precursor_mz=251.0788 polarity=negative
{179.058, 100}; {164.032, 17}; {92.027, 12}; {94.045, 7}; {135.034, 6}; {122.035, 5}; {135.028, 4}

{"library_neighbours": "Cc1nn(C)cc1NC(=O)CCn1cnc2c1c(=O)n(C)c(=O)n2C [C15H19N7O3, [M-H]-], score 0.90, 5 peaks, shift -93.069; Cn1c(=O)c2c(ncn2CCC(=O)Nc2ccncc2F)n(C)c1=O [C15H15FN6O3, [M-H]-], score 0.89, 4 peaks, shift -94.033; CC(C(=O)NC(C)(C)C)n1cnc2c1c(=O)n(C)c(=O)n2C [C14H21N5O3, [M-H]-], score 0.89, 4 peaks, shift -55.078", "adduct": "[M-H]-", "formula": "C10H12N4O4", "fragments": "179.058 C7H7N4O2-", "class": "Organoheterocyclic compounds / Imidazopyrimidines", "smiles": "Cn1c(=O)c2c(ncn2CCC(=O)O)n(C)c1=O", "instrument": "Bruker timsTOF Pro 2", "collision_energy": "20/40/60 eV combined", "ccs": "159.2"}
